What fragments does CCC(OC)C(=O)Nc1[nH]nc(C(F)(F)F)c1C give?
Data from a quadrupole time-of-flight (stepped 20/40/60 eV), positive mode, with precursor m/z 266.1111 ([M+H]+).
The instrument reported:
masses <- c(73.065, 146.053, 166.060, 172.032, 192.038, 216.075, 234.085, 266.111)
heights <- c(100, 29, 56, 90, 56, 18, 34, 17)
label <- c("C4H9O+", "C5H6F2N3+", "C5H7F3N3+", NA, "C6H5F3N3O+", "C9H9F3N3+", "C9H11F3N3O+", "C10H15F3N3O2+")
